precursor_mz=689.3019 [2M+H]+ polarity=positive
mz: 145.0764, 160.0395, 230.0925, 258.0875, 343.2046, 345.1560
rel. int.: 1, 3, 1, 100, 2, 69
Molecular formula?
C17H20N4O4
Assigned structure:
Cc1ccc(NC(=O)c2c[nH]c(=O)n2C)cc1C(=O)N1CCOCC1
Instrument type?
Bruker timsTOF Pro 2
Energy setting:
stepped 20/40/60 eV
Collision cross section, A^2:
255.2
